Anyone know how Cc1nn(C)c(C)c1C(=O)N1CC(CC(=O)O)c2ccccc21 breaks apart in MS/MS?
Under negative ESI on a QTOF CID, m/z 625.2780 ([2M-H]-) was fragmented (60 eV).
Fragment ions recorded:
+++ [30-100%] at m/z 268.1466 [C16H18N3O-].
++ [5-30%] at m/z 109.0777 [C6H9N2-]	130.0667 [C9H8N-]	132.0833 [C9H10N-]	151.0877 [C8H11N2O-]	239.1193 [C15H15N2O-]	252.1155 [C15H14N3O-]	312.1351.
+ [0-5%] at m/z 116.0534 [C8H6N-]	158.0621 [C10H8NO-]	184.0756	211.0884 [C13H11N2O-]	250.1341.
Ion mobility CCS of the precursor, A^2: 245.0
